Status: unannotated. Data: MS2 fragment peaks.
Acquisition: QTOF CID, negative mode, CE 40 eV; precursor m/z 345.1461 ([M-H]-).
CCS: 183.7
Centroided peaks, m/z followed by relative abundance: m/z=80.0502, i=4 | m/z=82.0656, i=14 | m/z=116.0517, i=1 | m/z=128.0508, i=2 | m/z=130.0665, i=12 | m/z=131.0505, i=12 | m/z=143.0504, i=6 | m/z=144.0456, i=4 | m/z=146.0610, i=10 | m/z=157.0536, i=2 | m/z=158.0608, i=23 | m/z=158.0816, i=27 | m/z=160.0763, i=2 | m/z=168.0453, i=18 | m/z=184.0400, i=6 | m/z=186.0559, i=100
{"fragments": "186.0559 C11H8NO2-; 168.0453 C11H6NO-; 158.0816 C7H12NO3-; 158.0608 C10H8NO-; 146.0610 C9H8NO-; 131.0505 C9H7O-; 130.0665 C9H8N-; 82.0656 C5H8N-", "formula": "C18H22N2O5", "smiles": "COCC1(C(=O)O)CCCN1C(=O)CN1C(=O)CCc2ccccc21"}
